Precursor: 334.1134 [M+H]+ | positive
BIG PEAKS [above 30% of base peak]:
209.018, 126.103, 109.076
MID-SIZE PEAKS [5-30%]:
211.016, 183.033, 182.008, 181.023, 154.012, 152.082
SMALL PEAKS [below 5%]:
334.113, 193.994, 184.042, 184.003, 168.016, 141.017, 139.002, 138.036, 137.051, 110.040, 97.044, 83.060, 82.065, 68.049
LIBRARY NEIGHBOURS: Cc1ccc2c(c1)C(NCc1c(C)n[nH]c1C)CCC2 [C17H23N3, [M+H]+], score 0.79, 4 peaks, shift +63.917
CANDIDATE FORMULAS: C15H16FN5OS (+0.5 ppm), C14H23NO4S2 (-2.2 ppm), C12H17F2N5O2S (-2.9 ppm), C9H19Cl2F2N7 (+4.3 ppm); 65 CHNOPSFCl formulas within 10 ppm
FORMULA: C15H16FN5OS
FRAGMENTS: 209.018 C9H6FN2OS+, 154.012 C7H5FNS+, 152.082 C7H10N3O+, 126.103 C6H12N3+, 109.076 C6H9N2+
GROUPS: urea, benzene ring, pyrazole, thiazole, aryl fluoride
SMILES: Cc1cc2sc(NC(=O)NCCc3ccn(C)n3)nc2cc1F
INSTRUMENT: Bruker timsTOF Pro 2
COLLISION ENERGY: stepped 20/40/60 eV
CCS: 178.8
